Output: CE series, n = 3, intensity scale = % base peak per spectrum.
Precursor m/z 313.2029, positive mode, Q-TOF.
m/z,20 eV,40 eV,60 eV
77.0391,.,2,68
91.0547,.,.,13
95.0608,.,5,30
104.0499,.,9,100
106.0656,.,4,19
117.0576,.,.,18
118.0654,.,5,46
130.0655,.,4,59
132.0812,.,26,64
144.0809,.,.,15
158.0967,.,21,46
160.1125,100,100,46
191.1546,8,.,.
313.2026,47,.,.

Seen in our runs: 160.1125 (C11H14N+) tops the low-energy scan, 104.0499 (C7H6N+) tops the high-energy scan.
ADDUCT: [M+H]+
FRAGMENTS: 160.1125 C11H14N+; 158.0967 C11H12N+; 144.0809 C10H10N+; 132.0812 C9H10N+; 130.0655 C9H8N+; 118.0654 C8H8N+; 117.0576 C8H7N+; 106.0656 C7H8N+
FORMULA: C18H24N4O
SMILES: CN(C(=O)Cc1ccn(C)n1)C1CCCN(c2ccccc2)C1
